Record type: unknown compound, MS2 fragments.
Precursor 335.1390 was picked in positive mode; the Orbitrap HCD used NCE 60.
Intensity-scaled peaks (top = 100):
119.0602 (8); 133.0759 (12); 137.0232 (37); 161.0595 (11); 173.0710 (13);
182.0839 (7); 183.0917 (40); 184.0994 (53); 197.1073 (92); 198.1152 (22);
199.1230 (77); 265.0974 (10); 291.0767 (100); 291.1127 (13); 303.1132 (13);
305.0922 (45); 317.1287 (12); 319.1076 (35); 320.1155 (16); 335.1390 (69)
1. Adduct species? [M+H]+
2. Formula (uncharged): C20H18N2O3
3. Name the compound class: Benzopyrans
4. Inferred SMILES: CC(C)c1oc2cc(O)ccc2c(=O)c1-c1nc2ccccc2n1C
